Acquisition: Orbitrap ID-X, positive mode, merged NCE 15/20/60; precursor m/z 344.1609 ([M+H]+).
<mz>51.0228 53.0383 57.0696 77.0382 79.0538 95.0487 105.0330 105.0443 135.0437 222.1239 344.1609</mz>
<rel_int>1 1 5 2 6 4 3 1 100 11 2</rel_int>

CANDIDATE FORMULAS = C18H21N3O4 (+1.2 ppm), C15H25ClF3NO2 (+3.0 ppm), C15H28ClF2NOS (-3.5 ppm); 23 CHNOPSFCl formulas within 5 ppm
FORMULA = C18H21N3O4
PRECURSOR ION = C18H22N3O4+
SMILES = CC(C)(C)c1noc(C2CC(=O)N(Cc3ccc4c(c3)OCO4)C2)n1
